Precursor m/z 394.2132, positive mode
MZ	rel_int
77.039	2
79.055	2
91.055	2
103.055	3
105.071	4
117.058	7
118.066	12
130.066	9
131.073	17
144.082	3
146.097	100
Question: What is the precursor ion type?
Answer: [M+H]+
Question: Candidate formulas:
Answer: C23H27N3O3 (+1.7 ppm), C18H33FNO5P (-5.4 ppm), C15H28FN5O6 (+9.1 ppm); 62 CHNOPSFCl formulas within 10 ppm
Question: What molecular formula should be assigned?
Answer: C23H27N3O3
Question: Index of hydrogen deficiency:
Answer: 12
Question: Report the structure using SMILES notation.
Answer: Cc1c(NC(=O)C(C)N2CCc3ccccc32)cccc1C(=O)N1CCOCC1
Question: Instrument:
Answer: Bruker timsTOF Pro 2
Question: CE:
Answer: 60 eV
Question: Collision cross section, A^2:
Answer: 197.6
